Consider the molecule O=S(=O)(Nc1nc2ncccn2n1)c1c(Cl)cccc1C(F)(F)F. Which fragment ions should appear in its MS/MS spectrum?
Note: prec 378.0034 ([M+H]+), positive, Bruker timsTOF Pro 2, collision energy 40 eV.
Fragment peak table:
Big peaks (above 30% of base peak):
135.0543
Mid-size peaks (5-30%):
236.0572 271.0263 274.0294 337.9916 [C12H6ClFN5O2S+]
Small peaks (below 5%):
95.0478 107.0485
